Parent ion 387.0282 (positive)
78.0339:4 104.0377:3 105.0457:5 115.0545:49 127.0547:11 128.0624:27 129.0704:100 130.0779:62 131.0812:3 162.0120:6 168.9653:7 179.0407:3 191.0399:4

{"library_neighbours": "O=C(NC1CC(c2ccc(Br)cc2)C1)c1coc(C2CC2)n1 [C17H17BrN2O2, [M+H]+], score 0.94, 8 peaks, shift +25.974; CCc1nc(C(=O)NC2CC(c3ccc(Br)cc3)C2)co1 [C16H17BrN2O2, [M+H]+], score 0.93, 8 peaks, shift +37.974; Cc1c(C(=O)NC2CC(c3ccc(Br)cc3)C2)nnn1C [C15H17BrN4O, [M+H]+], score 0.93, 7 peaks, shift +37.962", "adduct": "[M+H]+", "formula": "C17H15BrN4S", "fragments": "130.0779 C10H10+; 129.0704 C10H9+; 115.0545 C9H7+", "groups": "benzene ring; pyridine; pyrrolidine; aryl bromide", "smiles": "Brc1ccc(C2CCCN2c2nnc(-c3ccccn3)s2)cc1", "instrument": "Bruker timsTOF Pro 2", "collision_energy": "60 eV", "ccs": "180.8"}
